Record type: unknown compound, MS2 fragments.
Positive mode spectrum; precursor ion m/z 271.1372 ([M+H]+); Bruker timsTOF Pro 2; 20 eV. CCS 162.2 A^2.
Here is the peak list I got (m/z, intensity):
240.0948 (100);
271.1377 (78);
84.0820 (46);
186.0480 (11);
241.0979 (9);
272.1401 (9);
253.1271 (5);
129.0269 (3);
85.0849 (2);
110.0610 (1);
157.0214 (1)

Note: [M+H]+ assumed; M = 271.1372 - 1.0073 = 270.1299 Da.
Taking C12H16F2N4O from the 18 candidates at 10 ppm (+2.6 ppm error, RDBE 6).
Consistent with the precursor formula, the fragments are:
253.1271 C12H15F2N4+, loss of water (H2O)
240.0948 C11H12F2N3O+, loss of methylamine (CH5N)
186.0480 C7H6F2N3O+, loss of C5H11N
84.0820 C5H10N+, loss of C7H7F2N3O; tetrahydropyridinium (piperidine type)
Explained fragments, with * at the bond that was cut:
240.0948 *C1CCCN(C(=O)c2cc(C(F)F)ncn2)C1
Best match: CNC1CCCN(C(=O)c2cc(C(F)F)ncn2)C1 [C12H16F2N4O]
